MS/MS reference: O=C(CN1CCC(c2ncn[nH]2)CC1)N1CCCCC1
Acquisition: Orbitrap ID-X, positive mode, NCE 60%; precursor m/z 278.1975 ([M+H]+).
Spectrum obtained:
# 30-100%
122.071	165.114
# 5-30%
70.065	96.081
# 0-5%
95.060
